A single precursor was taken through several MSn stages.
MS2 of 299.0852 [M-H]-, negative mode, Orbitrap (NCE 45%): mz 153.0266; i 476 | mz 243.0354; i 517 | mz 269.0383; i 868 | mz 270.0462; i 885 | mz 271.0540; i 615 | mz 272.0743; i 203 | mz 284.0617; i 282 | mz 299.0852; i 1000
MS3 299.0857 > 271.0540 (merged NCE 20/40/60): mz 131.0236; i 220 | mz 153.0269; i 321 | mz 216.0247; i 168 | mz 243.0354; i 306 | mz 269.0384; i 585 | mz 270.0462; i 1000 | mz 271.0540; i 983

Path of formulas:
C14H9F2N6- -(C2H4)-> C12H5F2N6-
Formula: C14H10F2N6
Class: Imidazopyrimidines / Purines and purine derivatives
Name: Cruzain-IN-1
Smiles: CCn1cnc2c(Nc3cc(F)cc(F)c3)nc(C#N)nc21
